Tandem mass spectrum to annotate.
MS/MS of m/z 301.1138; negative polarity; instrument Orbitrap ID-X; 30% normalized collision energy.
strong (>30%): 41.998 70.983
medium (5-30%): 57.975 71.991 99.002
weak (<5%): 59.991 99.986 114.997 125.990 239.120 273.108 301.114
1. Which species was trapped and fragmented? [M-H]-
2. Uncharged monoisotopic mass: 302.1201
3. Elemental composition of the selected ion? C15H17N4OS-
4. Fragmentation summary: 41.998 CNO-
5. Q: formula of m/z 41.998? CNO-
6. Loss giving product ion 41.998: C14H17N3S
7. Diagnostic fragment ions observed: 41.998 = cyanate
8. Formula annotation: C15H18N4OS
9. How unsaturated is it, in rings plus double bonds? 9
10. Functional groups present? urea, benzene ring, pyrrolidine
11. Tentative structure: Cc1ccc(C)c(C2CCCN2C(=O)Nc2cnns2)c1
